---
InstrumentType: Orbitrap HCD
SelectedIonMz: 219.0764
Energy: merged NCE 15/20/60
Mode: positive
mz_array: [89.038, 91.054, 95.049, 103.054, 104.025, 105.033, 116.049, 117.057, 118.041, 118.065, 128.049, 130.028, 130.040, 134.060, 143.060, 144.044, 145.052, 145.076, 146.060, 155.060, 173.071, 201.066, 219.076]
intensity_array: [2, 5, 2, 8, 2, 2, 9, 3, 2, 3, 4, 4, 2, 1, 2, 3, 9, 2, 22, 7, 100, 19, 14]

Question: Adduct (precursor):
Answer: [M+H]+
Question: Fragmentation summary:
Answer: 201.066 C11H9N2O2+, 173.071 C10H9N2O+, 155.060 C10H7N2+, 130.028 C8H4NO+
Question: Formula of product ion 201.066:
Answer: C11H9N2O2+
Question: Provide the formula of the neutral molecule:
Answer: C11H10N2O3
Question: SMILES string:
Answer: c1(C)nn(CC(=O)O)c(=O)c2ccccc12
